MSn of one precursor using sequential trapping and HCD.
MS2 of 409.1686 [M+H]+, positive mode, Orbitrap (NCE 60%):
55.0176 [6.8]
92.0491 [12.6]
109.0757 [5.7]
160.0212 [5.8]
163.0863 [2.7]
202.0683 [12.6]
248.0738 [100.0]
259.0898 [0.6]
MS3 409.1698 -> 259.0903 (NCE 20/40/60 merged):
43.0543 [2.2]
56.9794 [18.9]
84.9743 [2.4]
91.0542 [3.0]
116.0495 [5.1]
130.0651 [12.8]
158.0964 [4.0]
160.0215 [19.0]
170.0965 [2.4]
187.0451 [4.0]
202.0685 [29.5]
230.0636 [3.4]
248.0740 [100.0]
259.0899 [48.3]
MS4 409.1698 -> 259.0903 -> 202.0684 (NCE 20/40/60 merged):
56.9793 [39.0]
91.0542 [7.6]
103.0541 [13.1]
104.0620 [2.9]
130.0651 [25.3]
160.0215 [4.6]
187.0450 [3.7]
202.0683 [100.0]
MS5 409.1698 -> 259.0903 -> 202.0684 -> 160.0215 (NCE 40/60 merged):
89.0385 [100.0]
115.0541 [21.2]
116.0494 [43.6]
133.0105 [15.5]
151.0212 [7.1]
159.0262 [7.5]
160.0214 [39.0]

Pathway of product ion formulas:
C22H25N4O2S+ -(C8H10N2O)-> C14H15N2OS+ -(C2H3NO)-> C12H12NS+ -(C3H6)-> C9H6NS+
Which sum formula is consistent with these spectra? C22H24N4O2S. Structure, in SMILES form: CC(C)c1ccc(-c2nc(C(=O)NCCC(=O)NCc3cccnc3)cs2)cc1.
